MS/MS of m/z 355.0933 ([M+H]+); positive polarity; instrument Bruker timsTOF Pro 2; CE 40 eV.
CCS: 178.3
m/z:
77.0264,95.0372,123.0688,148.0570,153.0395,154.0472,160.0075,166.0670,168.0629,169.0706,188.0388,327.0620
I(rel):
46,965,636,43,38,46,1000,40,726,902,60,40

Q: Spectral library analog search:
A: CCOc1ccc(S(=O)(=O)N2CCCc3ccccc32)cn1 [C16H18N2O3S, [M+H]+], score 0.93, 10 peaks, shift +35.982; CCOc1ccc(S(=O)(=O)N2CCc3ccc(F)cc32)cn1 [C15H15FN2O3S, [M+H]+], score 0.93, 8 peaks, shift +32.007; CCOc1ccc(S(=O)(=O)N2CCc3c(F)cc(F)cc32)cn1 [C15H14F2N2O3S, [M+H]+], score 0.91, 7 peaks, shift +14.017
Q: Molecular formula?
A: C16H16F2N2O3S
Q: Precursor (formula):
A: C16H17F2N2O3S+
Q: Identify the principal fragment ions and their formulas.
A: 188.0388 C7H10NO3S+, 168.0629 C9H8F2N+, 160.0075 C5H6NO3S+, 154.0472 C8H6F2N+, 77.0264 C5H3N+
Q: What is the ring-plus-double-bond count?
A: 9
Q: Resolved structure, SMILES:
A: CCOc1ccc(S(=O)(=O)N2CCCc3cc(F)c(F)cc32)cn1
